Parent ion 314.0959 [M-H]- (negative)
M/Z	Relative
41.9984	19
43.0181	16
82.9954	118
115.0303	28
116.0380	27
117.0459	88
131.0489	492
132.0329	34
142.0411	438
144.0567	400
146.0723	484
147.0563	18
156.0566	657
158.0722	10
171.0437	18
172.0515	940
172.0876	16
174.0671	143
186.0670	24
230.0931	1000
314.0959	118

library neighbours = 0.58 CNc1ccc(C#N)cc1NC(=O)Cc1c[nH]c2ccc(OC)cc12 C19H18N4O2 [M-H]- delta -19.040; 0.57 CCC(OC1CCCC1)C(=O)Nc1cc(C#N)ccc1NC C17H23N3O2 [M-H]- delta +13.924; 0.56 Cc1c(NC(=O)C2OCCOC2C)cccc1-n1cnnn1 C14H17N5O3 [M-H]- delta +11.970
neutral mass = 315.1041
formula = C16H17N3O2S
fragments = 230.0931 C12H12N3O2-, 172.0515 C9H6N3O-, 156.0566 C9H6N3-
smiles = c1ccc2c(c1)nc(NCCCO)n2CC(=O)c1cccs1
instrument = Orbitrap ID-X, MSn scans merged into one pseudo-MS2
collision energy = merged NCE 20/30/40/60
